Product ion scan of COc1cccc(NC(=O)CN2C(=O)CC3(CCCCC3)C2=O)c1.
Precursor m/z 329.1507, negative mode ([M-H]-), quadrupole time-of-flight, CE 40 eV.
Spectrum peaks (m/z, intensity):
strong (>30%): 166.0876 [C9H12NO2-]
medium (5-30%): 84.0098 [C3H2NO2-] 134.0252 [C7H4NO2-] 150.0933 [C9H12NO-] 180.1031 [C10H14NO2-]
weak (<5%): 122.0610 [C7H8NO-] 179.0832 [C9H11N2O2-] 329.1533 [C18H21N2O4-]
Ion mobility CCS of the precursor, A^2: 183.7
